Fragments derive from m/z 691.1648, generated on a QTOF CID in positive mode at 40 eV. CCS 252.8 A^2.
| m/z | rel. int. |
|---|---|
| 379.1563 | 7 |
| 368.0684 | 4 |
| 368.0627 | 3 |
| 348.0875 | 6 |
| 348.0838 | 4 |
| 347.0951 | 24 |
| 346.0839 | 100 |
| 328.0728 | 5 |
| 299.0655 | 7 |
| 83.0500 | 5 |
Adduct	[2M+H]+
Formula	C16H15N3O4S
Smiles	n1(-c2ccccc2S(C)(=O)=O)cc(NC(=O)c2occc2C)cn1
